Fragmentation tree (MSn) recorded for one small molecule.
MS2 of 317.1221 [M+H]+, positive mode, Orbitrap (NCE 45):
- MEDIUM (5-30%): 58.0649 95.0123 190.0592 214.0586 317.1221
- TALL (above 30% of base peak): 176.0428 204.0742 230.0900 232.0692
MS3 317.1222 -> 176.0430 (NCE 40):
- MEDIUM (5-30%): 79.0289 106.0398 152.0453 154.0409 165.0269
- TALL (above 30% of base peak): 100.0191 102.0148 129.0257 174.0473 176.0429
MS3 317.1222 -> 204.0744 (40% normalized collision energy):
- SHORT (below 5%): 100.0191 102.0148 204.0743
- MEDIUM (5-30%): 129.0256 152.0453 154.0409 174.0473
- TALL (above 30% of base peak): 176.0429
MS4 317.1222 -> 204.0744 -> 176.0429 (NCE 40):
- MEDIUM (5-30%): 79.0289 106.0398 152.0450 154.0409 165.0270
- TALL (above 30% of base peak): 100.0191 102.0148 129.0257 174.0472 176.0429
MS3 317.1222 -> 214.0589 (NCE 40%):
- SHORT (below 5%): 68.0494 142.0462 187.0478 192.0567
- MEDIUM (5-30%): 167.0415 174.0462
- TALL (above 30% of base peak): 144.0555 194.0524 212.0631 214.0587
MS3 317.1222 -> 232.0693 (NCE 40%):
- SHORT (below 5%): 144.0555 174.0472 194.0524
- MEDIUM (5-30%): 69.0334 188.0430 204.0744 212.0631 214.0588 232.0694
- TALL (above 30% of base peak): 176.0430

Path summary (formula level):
C13H16F3N4O2+ -(C7H11NO2)-> C6H5F3N3+
C13H16F3N4O2+ -(C5H7NO2)-> C8H9F3N3+ -(C2H4)-> C6H5F3N3+
C13H16F3N4O2+ -(C4H9NO2)-> C9H7F3N3+
C13H16F3N4O2+ -(C4H7NO)-> C9H9F3N3O+
FORMULA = C13H15F3N4O2
SMILES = C1COC(C(=O)NC2CC2)CN1c1nccc(C(F)(F)F)n1
NAME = N-cyclopropyl-4-[4-(trifluoromethyl)pyrimidin-2-yl]morpholine-2-carboxamide
